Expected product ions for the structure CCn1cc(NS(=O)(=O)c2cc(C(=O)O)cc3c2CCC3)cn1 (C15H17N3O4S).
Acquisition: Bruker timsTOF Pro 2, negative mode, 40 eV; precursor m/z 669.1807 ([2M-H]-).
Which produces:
174.034 0.06
181.033 0.11
262.065 0.03
334.086 1.00
Ion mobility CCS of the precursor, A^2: 240.2
